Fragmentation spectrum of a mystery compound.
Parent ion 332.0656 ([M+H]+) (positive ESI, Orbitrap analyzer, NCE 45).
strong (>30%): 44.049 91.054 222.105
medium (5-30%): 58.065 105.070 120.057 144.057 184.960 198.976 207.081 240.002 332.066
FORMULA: C17H18BrNO
SMILES: CN1CCc2cc(Br)c(O)cc2C(c2ccccc2)C1
